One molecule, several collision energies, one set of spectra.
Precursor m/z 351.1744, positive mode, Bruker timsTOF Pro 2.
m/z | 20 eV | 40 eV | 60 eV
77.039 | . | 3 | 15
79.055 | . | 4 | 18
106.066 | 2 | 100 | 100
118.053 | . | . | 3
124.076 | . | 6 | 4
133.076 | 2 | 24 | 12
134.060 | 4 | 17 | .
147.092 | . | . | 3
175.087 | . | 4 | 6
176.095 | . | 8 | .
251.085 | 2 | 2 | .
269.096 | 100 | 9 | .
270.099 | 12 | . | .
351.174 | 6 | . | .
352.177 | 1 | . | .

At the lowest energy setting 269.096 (C12H17N2O3S+) is the base peak; at the highest, 106.066 (C7H8N+) is.
adduct: [M+H]+
formula: C18H26N2O3S
smiles: CCc1ccnc(C(=O)N(C2CCCCC2)C2CCS(=O)(=O)C2)c1
